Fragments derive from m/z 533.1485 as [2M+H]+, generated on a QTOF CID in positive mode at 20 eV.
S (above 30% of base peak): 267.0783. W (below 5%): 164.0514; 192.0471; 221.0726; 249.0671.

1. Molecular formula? C12H11FN2O4
2. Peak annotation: 249.0671 C12H10FN2O3+
3. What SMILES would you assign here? O=C(O)CNC(=O)C1CC(=O)Nc2cc(F)ccc21
